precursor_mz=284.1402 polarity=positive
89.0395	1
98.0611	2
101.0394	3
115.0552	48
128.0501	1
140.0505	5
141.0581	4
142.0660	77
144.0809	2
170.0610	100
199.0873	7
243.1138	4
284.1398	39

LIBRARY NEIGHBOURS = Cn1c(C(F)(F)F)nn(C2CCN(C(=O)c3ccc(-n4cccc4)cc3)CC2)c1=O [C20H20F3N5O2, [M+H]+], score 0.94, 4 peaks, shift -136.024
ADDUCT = [M+H]+
CANDIDATE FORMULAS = C9H17N9S (+0.6 ppm), C8H19ClFN7O (+2.0 ppm), C16H17N3O2 (+3.0 ppm), C11H18ClN7 (+6.0 ppm); 20 CHNOPSFCl formulas within 10 ppm
FORMULA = C16H17N3O2
FRAGMENTS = 199.0873 C12H11N2O+, 170.0610 C11H8NO+, 142.0660 C10H8N+
SMILES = CC(=O)NC1CN(C(=O)c2cc3ccccc3nc2C)C1
NAME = N-[1-(2-methylquinoline-3-carbonyl)azetidin-3-yl]acetamide
INSTRUMENT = Bruker timsTOF Pro 2
COLLISION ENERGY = 20/40/60 eV combined
CCS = 165.7
